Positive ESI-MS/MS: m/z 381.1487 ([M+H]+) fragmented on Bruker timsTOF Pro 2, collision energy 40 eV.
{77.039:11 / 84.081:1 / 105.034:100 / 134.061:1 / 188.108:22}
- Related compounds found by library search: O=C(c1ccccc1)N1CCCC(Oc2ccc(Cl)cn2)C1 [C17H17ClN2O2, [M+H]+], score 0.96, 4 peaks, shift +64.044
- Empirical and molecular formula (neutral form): C18H24N2O5S
- Notes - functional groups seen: carboxylic acid, amide, sulfonamide, benzene ring, piperidine
- Canonical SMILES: O=C(O)C1CCCN(S(=O)(=O)C2CCCN(C(=O)c3ccccc3)C2)C1
